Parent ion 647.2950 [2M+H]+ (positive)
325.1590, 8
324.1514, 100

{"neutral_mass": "323.1434", "formula": "C19H18FN3O", "instrument": "Bruker timsTOF Pro 2", "collision_energy": "20 eV", "ccs": "243.0"}
